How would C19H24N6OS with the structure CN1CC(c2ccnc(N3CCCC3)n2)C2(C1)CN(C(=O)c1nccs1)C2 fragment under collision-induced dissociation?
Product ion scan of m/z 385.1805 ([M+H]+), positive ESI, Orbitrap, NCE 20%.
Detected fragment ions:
193.1333 7
200.1185 2
300.1822 86
328.1225 4
385.1804 100
